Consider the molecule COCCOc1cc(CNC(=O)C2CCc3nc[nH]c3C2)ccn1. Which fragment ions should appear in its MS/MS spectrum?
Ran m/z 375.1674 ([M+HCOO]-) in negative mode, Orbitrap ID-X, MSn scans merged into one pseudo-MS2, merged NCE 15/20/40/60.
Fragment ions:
mz|relative abundance|Ion
40.0191|2|C2H2N-
44.9977|7|
93.0457|100|C5H5N2-
119.0614|3|C7H7N2-
121.0770|4|C7H9N2-
177.0668|2|C9H9N2O2-
235.1087|6|C12H15N2O3-
271.1199|9|C14H15N4O2-
297.1357|4|C16H17N4O2-
329.1619|66|C17H21N4O3-
